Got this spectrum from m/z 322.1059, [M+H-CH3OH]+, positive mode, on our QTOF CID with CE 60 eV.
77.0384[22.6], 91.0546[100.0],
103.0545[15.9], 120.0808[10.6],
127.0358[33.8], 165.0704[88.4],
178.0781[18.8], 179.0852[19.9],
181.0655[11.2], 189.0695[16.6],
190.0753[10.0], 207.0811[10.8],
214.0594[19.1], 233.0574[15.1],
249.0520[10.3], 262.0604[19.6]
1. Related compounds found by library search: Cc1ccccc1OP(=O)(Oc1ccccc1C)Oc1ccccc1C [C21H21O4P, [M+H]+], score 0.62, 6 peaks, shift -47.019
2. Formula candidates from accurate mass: C13H21F6NOS (+0.1 ppm), C15H19F4NO4 (-0.5 ppm), C18H18F3NO3 (+2.7 ppm); 76 CHNOPSFCl formulas within 10 ppm
3. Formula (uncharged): C18H18F3NO3
4. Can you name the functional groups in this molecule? amide; methoxy; benzene ring; trifluoromethyl
5. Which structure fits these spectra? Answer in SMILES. COCc1cccc(CNC(=O)COc2ccc(C(F)(F)F)cc2)c1
6. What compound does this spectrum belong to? N-{[3-(methoxymethyl)phenyl]methyl}-2-[4-(trifluoromethyl)phenoxy]acetamide
